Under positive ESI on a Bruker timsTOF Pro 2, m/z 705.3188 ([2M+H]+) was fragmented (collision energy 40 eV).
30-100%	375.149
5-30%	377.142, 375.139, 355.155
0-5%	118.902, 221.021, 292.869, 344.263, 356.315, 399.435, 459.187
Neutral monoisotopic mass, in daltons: 352.1554. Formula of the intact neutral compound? C18H25ClN2O3.
